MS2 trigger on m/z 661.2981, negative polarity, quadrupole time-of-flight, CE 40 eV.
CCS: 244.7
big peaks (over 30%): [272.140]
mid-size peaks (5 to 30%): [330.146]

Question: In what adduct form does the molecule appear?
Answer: [2M-H]-
Question: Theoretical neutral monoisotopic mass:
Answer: 331.1532
Question: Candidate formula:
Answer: C17H21N3O4
Question: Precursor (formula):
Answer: C34H41N6O8-
Question: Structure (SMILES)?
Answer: O(CC(=O)O)c1c(C)cc(C(=O)NC(C)c2cnn(C)c2)cc1C
